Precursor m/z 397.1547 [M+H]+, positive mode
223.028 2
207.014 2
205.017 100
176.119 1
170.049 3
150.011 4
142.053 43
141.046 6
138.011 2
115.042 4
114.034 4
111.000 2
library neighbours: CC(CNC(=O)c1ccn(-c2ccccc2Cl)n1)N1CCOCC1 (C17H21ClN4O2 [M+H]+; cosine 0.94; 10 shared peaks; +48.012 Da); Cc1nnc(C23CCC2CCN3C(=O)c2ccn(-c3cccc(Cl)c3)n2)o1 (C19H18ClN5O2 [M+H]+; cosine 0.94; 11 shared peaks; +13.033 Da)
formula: C20H21ClN6O
precursor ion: C20H22ClN6O+
smiles: O=C(c1ccn(-c2ccccc2Cl)n1)N1CCCC(c2n[nH]c(C3CC3)n2)C1
instrument: Bruker timsTOF Pro 2
collision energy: 60 eV
ccs: 194.5
